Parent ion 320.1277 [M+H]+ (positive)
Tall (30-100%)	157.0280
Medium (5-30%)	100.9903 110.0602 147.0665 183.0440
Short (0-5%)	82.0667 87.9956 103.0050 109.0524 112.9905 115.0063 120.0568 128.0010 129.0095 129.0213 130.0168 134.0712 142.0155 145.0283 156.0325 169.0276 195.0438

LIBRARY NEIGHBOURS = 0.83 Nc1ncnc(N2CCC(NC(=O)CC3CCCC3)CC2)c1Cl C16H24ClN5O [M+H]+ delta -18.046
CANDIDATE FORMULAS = C15H18ClN5O (+1.4 ppm), C11H23ClFNO6 (+2.0 ppm), C9H22FN3O6S (-2.9 ppm), C12H24ClF2NO2S (+6.2 ppm); 51 CHNOPSFCl formulas within 10 ppm
FORMULA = C15H18ClN5O
FRAGMENTS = 183.0440 C7H8ClN4+, 157.0280 C5H6ClN4+, 156.0325 C6H7ClN3+, 147.0665 C7H7N4+, 110.0602 C6H8NO+
GROUPS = pyridine; piperidine; pyrimidine; aryl chloride
SMILES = Cc1cnccc1OC1CCN(c2ncnc(N)c2Cl)CC1
INSTRUMENT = Bruker timsTOF Pro 2
COLLISION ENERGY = 60 eV
CCS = 179.7
